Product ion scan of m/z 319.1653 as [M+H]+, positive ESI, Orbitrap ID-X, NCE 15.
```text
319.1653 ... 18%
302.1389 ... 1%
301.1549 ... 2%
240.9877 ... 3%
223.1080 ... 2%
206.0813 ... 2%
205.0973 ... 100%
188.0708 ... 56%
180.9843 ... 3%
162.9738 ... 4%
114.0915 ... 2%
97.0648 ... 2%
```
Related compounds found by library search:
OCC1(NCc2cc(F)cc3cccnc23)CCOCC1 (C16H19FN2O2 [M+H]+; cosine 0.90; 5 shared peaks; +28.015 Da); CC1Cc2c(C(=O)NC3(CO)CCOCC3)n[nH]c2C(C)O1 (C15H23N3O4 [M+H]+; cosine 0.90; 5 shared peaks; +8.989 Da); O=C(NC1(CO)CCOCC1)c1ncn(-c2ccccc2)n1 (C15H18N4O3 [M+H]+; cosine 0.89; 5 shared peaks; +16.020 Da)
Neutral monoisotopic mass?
318.1580
From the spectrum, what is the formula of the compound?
C17H22N2O4
PRECURSOR_FORMULA:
C17H23N2O4+
Enter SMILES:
O=C(NC1(CO)CCOCC1)c1cccc(N2CCCC2=O)c1
